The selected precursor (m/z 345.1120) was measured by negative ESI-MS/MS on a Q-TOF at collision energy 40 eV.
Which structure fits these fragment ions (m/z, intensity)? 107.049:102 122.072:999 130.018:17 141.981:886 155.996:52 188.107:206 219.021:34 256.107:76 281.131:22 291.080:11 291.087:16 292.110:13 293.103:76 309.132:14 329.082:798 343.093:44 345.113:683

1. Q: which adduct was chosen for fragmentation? [M-H]-
2. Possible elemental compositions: C12H24FO8P (0.0 ppm), C17H19ClN4O2 (-1.1 ppm), C12H19ClF4N4O (+2.7 ppm), C16H24Cl2N2O2 (-6.4 ppm); 84 CHNOPSFCl formulas within 10 ppm
3. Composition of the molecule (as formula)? C17H19ClN4O2
4. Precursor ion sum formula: C17H18ClN4O2-
5. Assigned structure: Cn1cc(Cl)c(NC(=O)c2cccc(C(=O)N3CCCCC3)c2)n1
